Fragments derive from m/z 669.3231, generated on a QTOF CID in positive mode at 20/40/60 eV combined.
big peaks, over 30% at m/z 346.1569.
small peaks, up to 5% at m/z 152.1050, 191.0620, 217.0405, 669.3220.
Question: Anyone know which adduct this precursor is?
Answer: [2M+Na]+
Question: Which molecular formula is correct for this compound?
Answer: C16H25N3O2S
Question: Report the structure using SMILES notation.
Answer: COCC1(CNC(=O)NC(c2ncc(C)s2)C2CC2)CCC1
